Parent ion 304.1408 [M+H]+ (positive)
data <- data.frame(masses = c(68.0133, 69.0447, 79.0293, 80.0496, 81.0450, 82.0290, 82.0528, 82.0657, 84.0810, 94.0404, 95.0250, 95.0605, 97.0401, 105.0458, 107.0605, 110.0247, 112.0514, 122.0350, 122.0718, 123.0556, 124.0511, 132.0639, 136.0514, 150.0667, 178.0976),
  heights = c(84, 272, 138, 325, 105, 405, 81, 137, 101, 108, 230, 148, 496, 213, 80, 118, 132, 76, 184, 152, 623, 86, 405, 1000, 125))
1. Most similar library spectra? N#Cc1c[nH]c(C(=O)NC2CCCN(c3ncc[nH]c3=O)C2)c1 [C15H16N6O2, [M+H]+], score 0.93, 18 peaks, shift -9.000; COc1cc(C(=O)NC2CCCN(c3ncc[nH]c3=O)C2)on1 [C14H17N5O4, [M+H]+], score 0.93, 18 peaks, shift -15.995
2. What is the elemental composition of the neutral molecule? C14H17N5O3
3. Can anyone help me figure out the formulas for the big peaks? 150.0667 C7H8N3O+; 136.0514 C6H6N3O+; 124.0511 C5H6N3O+; 97.0401 C4H5N2O+; 95.0250 C4H3N2O+; 82.0290 C4H4NO+; 80.0496 C5H6N+; 69.0447 C3H5N2+
4. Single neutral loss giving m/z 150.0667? C7H10N2O2
5. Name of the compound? 3-methyl-N-[1-(3-oxo-3,4-dihydropyrazin-2-yl)piperidin-3-yl]-1,2-oxazole-5-carboxamide
6. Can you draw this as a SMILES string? Cc1cc(C(=O)NC2CCCN(c3ncc[nH]c3=O)C2)on1
7. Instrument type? Bruker timsTOF Pro 2
8. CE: 60 eV
9. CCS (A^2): 170.2
